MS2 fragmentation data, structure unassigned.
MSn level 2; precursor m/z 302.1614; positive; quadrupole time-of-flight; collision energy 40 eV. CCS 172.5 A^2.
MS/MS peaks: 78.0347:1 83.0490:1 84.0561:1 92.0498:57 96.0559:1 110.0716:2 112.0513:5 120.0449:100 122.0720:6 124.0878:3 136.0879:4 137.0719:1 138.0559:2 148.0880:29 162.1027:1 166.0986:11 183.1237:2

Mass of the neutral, [M+H]+ basis: 302.1614 - 1.0073 = 301.1541 Da
Of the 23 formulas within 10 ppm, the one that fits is C15H19N5O2 (+0.8 ppm, RDBE 9).
Breaking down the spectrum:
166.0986 C8H12N3O+, loss of C7H8N2O
148.0880 C8H10N3+, loss of C7H10N2O2
136.0879 C7H10N3+, loss of C8H10N2O2
122.0720 C6H8N3+, loss of C9H12N2O2
120.0449 C7H6NO+, loss of C8H14N4O
112.0513 C4H6N3O+, loss of C11H14N2O
92.0498 C6H6N+, loss of C9H14N4O2
Likely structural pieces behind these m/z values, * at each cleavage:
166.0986 *CC1CCC(c2nc(C)n[nH]2)O1
122.0720 *CCC(*)c1nc(C)n[nH]1
120.0449 *C(=O)c1cnccc1C
112.0513 *OC(*)c1nc(C)n[nH]1
Compound: Cc1n[nH]c(C2CCC(CNC(=O)c3cnccc3C)O2)n1; Formula: C15H19N5O2
